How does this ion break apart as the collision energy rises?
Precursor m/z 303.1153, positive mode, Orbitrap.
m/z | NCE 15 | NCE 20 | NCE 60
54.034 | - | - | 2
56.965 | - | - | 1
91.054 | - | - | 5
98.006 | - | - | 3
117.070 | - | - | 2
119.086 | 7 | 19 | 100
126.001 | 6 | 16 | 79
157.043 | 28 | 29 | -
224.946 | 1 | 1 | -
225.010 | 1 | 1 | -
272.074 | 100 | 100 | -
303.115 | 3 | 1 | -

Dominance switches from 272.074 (C15H14NO2S+) to 119.086 (C9H11+) across the collision energy range.
adduct: [M+H]+
fragments: 272.074 C15H14NO2S+, 157.043 C6H9N2OS+, 126.001 C5H4NOS+, 119.086 C9H11+
formula: C16H18N2O2S
smiles: CNC(=O)c1ccsc1NC(=O)Cc1ccc(C)cc1C
